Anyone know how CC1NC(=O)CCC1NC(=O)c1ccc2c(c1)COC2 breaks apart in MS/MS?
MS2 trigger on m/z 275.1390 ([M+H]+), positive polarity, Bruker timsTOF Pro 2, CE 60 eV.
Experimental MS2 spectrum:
(91.0547 1.000) [C7H7+]
(119.0495 0.173) [C8H7O+]
(89.0395 0.044) [C7H5+]
(65.0397 0.043) [C5H5+]
(90.0466 0.043) [C7H6+]
(147.0444 0.024) [C9H7O2+]
Collision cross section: 171.2
